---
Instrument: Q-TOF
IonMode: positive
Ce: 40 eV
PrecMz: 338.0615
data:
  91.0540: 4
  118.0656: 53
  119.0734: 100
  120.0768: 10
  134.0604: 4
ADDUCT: [M+H]+
FORMULA: C16H16ClNO3S
SMILES: O(CC)c1ccc(Cl)cc1S(=O)(=O)N1CCc2ccccc21
NAME: 1-(5-chloro-2-ethoxybenzenesulfonyl)-2,3-dihydro-1H-indole
